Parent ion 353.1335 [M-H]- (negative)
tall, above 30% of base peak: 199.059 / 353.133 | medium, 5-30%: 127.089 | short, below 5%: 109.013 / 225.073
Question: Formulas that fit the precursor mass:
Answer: C12H24ClFN6OS (+0.8 ppm), C17H23FN2O3S (-1.6 ppm), C20H22N2O2S (+1.6 ppm); 78 CHNOPSFCl formulas within 10 ppm
Question: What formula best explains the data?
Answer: C20H22N2O2S
Question: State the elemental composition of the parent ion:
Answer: C20H21N2O2S-
Question: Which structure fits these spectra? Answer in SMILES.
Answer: CC(=O)N1CCN(C(=O)C(Sc2ccccc2)c2ccccc2)CC1
Question: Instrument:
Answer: Bruker timsTOF Pro 2
Question: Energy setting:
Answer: 20 eV
Question: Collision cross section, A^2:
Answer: 187.9
